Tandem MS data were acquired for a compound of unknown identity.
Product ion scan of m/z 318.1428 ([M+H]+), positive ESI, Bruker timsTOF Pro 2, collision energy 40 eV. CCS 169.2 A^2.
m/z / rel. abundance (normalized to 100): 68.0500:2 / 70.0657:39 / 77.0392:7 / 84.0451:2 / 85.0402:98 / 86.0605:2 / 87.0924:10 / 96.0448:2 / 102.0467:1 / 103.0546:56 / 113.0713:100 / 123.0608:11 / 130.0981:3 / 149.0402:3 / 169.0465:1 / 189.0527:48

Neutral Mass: 317.1351
Precursor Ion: C14H19F3N3O2+
Fragments: 113.0713 C5H9N2O+; 103.0546 C8H7+; 85.0402 C3H5N2O+
Diagnostic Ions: 70.0657 = pyrrolinium (proline/pyrrolidine immonium)
Formula: C14H18F3N3O2
Rdbe: 6
Groups: primary amine, urea, benzene ring, pyrrolidine, trifluoromethyl
Smiles: c1ccc(C(C)NC(=O)N2CCC(N)C2)cc1OC(F)(F)F
